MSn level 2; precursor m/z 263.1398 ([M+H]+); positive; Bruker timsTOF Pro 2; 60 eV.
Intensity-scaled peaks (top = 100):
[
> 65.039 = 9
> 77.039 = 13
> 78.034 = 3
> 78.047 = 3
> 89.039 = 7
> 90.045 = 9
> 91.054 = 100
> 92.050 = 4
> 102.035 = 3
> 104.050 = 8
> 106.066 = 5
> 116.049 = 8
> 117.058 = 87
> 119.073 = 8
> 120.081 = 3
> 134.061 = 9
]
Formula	C14H18N2O3
Smiles	COC(=O)CNc1cc(C(=O)NC2CC2)ccc1C
